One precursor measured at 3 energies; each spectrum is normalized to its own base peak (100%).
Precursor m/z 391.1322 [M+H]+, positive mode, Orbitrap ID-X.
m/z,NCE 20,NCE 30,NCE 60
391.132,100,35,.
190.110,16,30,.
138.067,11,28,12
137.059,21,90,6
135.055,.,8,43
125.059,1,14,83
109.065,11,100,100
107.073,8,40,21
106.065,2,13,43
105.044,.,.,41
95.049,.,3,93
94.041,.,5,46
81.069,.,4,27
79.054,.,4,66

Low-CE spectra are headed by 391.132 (C19H23N2O5S+); high-CE spectra are headed by 109.065 (C7H9O+).
1. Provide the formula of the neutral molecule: C19H22N2O5S
2. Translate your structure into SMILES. COc1ccc(OC)c(S(=O)(=O)NCC2CC(=O)N(c3ccccc3)C2)c1
